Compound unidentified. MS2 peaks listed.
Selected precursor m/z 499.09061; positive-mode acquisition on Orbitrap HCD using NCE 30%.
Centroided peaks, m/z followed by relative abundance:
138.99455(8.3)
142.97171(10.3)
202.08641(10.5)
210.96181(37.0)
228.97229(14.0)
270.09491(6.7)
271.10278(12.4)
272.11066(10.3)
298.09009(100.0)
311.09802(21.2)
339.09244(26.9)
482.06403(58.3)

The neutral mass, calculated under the [M+H]+ assumption, is 499.09061 - 1.0073 = 498.0833 Da.
We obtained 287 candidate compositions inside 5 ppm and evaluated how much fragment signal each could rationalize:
C14H21F2N8O4PS2 +0.1 ppm, 100%
C16H19N8O7PS -0.3 ppm, 100%
C20H24Cl2N6OS2 +0.7 ppm, 100%
C25H23ClN2O3S2 -1.1 ppm, 100%
No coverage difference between C25H23ClN2O3S2 and C16H19N8O7PS was observed; formula = C25H23ClN2O3S2 (-1.1 ppm, RDBE 15).
Annotated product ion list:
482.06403 C25H21ClNO3S2+, loss of ammonia (H3N)
298.09009 C17H16NO2S+, loss of C8H8ClNOS
272.11066 C16H18NOS+, loss of C9H6ClNO2S
270.09491 C16H16NOS+, loss of C9H8ClNO2S
210.96181 C9H4ClO2S+, loss of C16H20N2OS
202.08641 C12H12NO2+, loss of C13H12ClNOS2
142.97171 C6H4ClS+, loss of C19H20N2O3S
Structural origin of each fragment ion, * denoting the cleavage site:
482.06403 *C(=O)C(Sc1ccccc1Cl)C(=O)CC(*)(c1ccc(N2CCOCC2)cc1)c1ccsc1
298.09009 *C(=O)CC(*)(c1ccc(N2CCOCC2)cc1)c1ccsc1
272.11066 *CC(*)(c1ccc(N2CCOCC2)cc1)c1ccsc1
270.09491 *CC(*)(c1ccc(N2CCOCC2)cc1)c1ccsc1
Verdict: O=C1CC(c2ccc(N3CCOCC3)cc2)(c2ccsc2)NC(=O)C1Sc1ccccc1Cl (formula C25H23ClN2O3S2).
Some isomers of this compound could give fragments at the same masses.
